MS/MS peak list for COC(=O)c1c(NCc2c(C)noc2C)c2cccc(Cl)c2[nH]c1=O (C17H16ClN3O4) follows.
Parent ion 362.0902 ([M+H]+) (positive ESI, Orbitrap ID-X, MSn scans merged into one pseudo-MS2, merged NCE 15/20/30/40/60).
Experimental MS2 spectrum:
m/e|rel. int.|assignment
68.0493|1000|C4H6N+
239.0219|670|C10H8ClN2O3+
330.0638|667|C16H13ClN3O3+
110.0599|471|C6H8NO+
253.0373|469|C11H10ClN2O3+
221.0113|410|C10H6ClN2O2+
362.0899|273|C17H17ClN3O4+
150.0104|270|C8H5ClN+
166.0054|233|
251.0218|132|C11H8ClN2O3+
233.0113|116|C11H6ClN2O2+
165.0214|93|C8H6ClN2+
43.0178|90|C2H3O+
261.0425|89|
289.0376|83|
138.0104|79|
